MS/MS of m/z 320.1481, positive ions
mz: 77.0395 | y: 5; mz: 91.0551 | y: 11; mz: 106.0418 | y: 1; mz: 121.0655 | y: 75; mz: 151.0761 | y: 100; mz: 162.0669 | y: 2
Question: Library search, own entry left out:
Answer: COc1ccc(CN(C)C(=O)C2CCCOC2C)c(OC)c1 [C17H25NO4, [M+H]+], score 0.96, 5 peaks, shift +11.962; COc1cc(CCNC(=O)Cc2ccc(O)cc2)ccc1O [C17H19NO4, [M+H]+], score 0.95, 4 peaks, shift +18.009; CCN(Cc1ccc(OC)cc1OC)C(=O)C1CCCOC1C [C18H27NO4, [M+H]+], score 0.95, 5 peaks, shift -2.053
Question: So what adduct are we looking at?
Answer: [M+H]+
Question: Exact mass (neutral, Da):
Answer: 319.1395
Question: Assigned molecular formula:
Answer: C15H20F3NO3
Question: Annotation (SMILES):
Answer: COc1ccc(CN2CCC(O)(C(F)(F)F)CC2)c(OC)c1
Question: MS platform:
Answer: Bruker timsTOF Pro 2
Question: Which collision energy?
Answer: 40 eV
Question: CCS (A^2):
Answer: 168.4
